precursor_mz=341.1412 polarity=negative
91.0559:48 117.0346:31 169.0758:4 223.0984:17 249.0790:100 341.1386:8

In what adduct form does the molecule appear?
[M-H]-
Which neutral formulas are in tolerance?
C21H18N4O (+1.2 ppm), C20H23ClN2O (-4.1 ppm), C15H20F2N4O3 (-5.5 ppm), C14H27FO6S (-8.1 ppm); 55 CHNOPSFCl formulas within 10 ppm
From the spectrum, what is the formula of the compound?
C21H18N4O
Mass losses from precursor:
C7H8 (toluene) to 249.0790
Name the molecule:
N-[2-(4-methylphenyl)imidazo[1,2-a]pyrimidin-3-yl]-2-phenylacetamide
Propose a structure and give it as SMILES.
Cc1ccc(-c2nc3ncccn3c2NC(=O)Cc2ccccc2)cc1
MS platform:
Bruker timsTOF Pro 2
Which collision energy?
40 eV
CCS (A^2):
186.8
